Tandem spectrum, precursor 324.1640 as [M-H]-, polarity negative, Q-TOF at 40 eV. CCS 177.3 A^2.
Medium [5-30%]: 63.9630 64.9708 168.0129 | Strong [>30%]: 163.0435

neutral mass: 325.1712
fragments: 168.0129 C7H6NO2S-; 163.0435 C6H11O3S-; 64.9708 HO2S-
formula: C17H27NO3S
rdbe: 5
smiles: CC(C)(C)C(NS(=O)(=O)CC1CCOCC1)c1ccccc1
